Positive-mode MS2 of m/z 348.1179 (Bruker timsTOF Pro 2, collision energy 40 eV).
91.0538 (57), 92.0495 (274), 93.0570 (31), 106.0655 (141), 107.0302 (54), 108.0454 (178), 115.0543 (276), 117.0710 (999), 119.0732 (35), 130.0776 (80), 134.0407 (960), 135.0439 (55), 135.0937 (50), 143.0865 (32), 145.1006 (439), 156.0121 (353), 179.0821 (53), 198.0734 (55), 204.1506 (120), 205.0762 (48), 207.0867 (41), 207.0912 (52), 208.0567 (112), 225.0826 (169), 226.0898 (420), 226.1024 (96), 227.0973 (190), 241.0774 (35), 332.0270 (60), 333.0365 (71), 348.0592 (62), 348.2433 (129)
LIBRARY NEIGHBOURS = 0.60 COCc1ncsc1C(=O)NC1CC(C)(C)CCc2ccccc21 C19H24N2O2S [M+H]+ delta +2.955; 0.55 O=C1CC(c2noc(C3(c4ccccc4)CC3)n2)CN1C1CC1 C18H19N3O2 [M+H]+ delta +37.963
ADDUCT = [M+H]+
FORMULA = C17H18FN3O2S
FRAGMENTS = 227.0973 C14H12FN2+, 225.0826 C14H10FN2+, 156.0121 C6H6NO2S+, 134.0407 C8H5FN+, 92.0495 C6H6N+
GROUPS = aniline nitrogen; nitrile; sulfonamide; benzene ring; aryl fluoride
SMILES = CC(C)NS(=O)(=O)c1ccc(NCc2cc(C#N)ccc2F)cc1
